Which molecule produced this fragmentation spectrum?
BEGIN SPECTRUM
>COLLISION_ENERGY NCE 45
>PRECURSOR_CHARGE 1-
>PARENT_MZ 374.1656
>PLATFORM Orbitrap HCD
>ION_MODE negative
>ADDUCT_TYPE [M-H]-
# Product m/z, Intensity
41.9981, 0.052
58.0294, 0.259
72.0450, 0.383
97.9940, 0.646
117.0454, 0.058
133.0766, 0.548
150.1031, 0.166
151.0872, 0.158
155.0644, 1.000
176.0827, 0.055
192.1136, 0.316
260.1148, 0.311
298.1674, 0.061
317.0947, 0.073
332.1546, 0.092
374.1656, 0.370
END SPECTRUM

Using [M-H]-, the arithmetic 374.1656 + 1.0073 gives 375.1729 Da for M.
At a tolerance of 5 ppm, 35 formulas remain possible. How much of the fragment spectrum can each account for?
C18H25N5O2S -0.1 ppm, 100%
C17H27ClFN3O3 +1.0 ppm, 93%
C16H27FN3O4P +1.5 ppm, 98%
C16H30N3O3PS -4.5 ppm, 98%
C17H30ClN3O2S -4.9 ppm, 93%
Result: C18H25N5O2S explains the most MS/MS signal at -0.1 ppm, RDBE 9.
Top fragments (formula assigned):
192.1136 C10H14N3O-, loss of C8H10N2OS
155.0644 C7H11N2S-, loss of C11H13N3O2
133.0766 C8H9N2-, loss of C10H15N3O2S
97.9940 C3H2N2S-, loss of C15H22N3O2
72.0450 C3H6NO-, loss of C15H18N4OS
Annotation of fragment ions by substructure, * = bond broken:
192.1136 *c1cnn2c1CC(CNC(C)=O)CC2
155.0644 *Nc1ncc(C(C)(C)C)s1
133.0766 *CC1CCn2ncc(*)c2C1
97.9940 *Nc1ncc(*)s1
The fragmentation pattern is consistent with CC(=O)NCC1CCn2ncc(C(=O)Nc3ncc(C(C)(C)C)s3)c2C1, formula C18H25N5O2S.
